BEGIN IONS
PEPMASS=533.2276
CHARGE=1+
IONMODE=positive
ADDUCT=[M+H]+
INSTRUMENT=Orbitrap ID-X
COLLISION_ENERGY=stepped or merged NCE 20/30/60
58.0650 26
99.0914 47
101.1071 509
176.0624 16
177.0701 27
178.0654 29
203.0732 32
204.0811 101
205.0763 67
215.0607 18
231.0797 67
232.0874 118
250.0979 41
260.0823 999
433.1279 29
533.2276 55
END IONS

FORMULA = C29H27F3N6O
SMILES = Cc1ccc(C(=O)Nc2ccc(CN3CCN(C)CC3)c(C(F)(F)F)c2)cc1C#Cc1cnc2[nH]ncc2c1
